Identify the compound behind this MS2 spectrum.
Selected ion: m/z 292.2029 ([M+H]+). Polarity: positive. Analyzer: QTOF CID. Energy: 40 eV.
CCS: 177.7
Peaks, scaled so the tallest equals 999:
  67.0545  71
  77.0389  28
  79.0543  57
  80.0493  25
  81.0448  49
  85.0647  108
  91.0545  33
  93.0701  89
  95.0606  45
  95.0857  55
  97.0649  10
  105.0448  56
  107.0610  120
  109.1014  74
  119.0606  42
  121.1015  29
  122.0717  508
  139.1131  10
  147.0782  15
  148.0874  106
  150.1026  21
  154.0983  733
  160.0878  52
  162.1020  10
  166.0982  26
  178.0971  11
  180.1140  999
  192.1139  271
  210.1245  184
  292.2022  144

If [M+H]+ is correct, the neutral compound is 292.2029 - 1.0073 = 291.1956 Da.
10 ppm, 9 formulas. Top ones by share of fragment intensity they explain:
C16H25N3O2 +3.3 ppm, 99%
C11H26ClN7 +6.2 ppm, 39%
C9H22FN9O +8.5 ppm, 42%
C16H25N3O2 was retained as the molecular formula: +3.3 ppm, RDBE 6, best fragment agreement.
Explained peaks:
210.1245 C10H16N3O2+, loss of C6H10
192.1139 C10H14N3O+, loss of C6H12O
180.1140 C9H14N3O+, loss of C7H12O
154.0983 C7H12N3O+, loss of C9H14O
122.0717 C6H8N3+, loss of C10H18O2
107.0610 C6H7N2+, loss of C10H19NO2
85.0647 C5H9O+, loss of C11H17N3O
Suggested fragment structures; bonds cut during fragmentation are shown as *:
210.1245 *OCCC(*)Nc1cc(C)nc(COC)n1
154.0983 *Nc1cc(C)nc(COC)n1
122.0717 *Cc1nc(C)cc(N*)n1
107.0610 *Cc1nc(*)cc(C)n1
Our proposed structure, COCc1nc(C)cc(NC2CCOC3(CCCC3)C2)n1, matches the formula C16H25N3O2.
